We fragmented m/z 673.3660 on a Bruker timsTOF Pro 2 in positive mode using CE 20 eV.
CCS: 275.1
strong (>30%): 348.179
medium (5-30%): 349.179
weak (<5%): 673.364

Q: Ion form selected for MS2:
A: [2M+Na]+
Q: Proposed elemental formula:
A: C17H27NO5
Q: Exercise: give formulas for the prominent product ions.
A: 348.179 C17H27NNaO5+
